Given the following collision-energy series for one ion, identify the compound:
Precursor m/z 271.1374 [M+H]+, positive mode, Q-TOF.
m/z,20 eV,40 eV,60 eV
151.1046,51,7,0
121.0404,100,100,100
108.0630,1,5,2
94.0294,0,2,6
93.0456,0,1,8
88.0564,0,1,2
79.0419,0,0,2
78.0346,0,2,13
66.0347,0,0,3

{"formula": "C12H16F2N4O", "smiles": "O=C(Nc1cccnc1)N1CCN(CC(F)F)CC1"}
